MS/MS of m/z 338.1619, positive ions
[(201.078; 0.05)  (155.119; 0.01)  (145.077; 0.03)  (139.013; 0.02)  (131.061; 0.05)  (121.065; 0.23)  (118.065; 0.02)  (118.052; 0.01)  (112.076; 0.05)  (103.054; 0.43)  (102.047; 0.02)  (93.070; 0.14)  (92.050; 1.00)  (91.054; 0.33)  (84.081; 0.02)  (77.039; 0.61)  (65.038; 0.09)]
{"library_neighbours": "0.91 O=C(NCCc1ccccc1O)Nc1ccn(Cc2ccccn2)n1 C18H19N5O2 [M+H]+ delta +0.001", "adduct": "[M+H]+", "candidate_formulas": "C18H19N5O2 (+2.2 ppm), C14H27NO6S (-3.8 ppm), C15H25F2NO3S (+6.8 ppm); 37 CHNOPSFCl formulas within 10 ppm", "formula": "C18H19N5O2", "rdbe": "12", "smiles": "c1c(O)cccc1C(C)NC(=O)Nc1ccn(Cc2ccccn2)n1", "name": "1-[1-(3-hydroxyphenyl)ethyl]-3-{1-[(pyridin-2-yl)methyl]-1H-pyrazol-3-yl}urea", "instrument": "Bruker timsTOF Pro 2", "collision_energy": "60 eV", "ccs": "181.6"}
